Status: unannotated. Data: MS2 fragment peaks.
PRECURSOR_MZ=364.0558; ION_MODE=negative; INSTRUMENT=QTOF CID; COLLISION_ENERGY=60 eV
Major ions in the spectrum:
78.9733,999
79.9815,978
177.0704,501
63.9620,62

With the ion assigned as [M-H]-, the free molecule has mass 364.0558 + 1.0073 = 365.0631.
Mass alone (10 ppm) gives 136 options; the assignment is C13H20ClN3O3S2, error -1.1 ppm, RDBE 5.
Fragment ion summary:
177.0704 C6H13N2O2S-, loss of C7H6ClNOS
79.9815 H2NO2S-, loss of C13H17ClN2OS
78.9733 HNO2S-, loss of C13H18ClN2OS
63.9620 O2S-, loss of C13H19ClN3OS
These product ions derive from NS(=O)(=O)CC1CCN(C(=O)NCCc2ccc(Cl)s2)CC1, molecular formula C13H20ClN3O3S2.
